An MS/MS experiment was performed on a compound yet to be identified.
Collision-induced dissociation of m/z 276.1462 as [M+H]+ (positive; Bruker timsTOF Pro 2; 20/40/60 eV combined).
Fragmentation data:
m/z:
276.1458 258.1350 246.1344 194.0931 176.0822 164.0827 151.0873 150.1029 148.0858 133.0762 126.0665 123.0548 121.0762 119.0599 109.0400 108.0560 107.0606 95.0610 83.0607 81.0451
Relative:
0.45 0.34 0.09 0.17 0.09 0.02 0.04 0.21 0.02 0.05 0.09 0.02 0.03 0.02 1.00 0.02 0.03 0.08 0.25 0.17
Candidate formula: C13H17N5O2. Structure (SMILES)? Cn1cc(C2OCCC2NC(=O)c2cncn2C)cn1.
